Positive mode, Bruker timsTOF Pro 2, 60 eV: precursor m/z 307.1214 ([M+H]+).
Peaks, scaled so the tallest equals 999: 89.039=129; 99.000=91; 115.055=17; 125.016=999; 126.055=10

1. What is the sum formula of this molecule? C16H19ClN2O2
2. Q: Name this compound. (3-{1-[2-(3-chlorophenyl)propyl]azetidin-3-yl}-1,2-oxazol-5-yl)methanol
3. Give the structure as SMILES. CC(CN1CC(c2cc(CO)on2)C1)c1cccc(Cl)c1
